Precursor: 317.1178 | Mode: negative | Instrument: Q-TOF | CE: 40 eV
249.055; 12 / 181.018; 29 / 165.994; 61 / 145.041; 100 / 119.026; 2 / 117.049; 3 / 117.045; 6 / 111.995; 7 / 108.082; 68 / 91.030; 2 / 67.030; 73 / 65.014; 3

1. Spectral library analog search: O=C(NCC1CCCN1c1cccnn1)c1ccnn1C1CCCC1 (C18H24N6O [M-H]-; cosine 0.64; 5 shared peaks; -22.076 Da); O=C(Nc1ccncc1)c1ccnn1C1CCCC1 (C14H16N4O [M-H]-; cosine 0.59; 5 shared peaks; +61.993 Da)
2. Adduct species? [M-H]-
3. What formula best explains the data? C16H19ClN4O
4. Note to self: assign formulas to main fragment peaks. 181.018 C8H6ClN2O-; 165.994 C7H3ClN2O-; 145.041 C8H5N2O-; 108.082 C7H10N-; 67.030 C3H3N2-
5. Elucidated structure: CC(NC(=O)c1ccnn1C1CCCC1)c1ccc(Cl)cn1
6. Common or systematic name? N-[(1S)-1-(5-chloropyridin-2-yl)ethyl]-1-cyclopentyl-1H-pyrazole-5-carboxamide
